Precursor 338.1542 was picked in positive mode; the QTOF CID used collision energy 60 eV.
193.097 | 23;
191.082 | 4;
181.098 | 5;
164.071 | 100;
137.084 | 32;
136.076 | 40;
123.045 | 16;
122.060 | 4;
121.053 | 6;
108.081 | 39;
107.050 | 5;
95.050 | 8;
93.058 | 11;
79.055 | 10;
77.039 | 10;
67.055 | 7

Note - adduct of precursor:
[M+H]+
Give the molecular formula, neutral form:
C16H23N3O3S
Which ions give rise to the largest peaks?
193.097 C10H13N2O2+; 181.098 C9H13N2O2+; 164.071 C9H10NO2+; 137.084 C8H11NO+; 136.076 C8H10NO+; 121.053 C7H7NO+; 108.081 C7H10N+; 93.058 C6H7N+
Calculate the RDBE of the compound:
7
Identified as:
2-[1-(5-ethyl-1-methyl-6-oxo-1,6-dihydropyridin-3-yl)-N-[(thietan-3-yl)methyl]formamido]-N-methylacetamide
SMILES:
CCc1cc(C(=O)N(CC(=O)NC)CC2CSC2)cn(C)c1=O
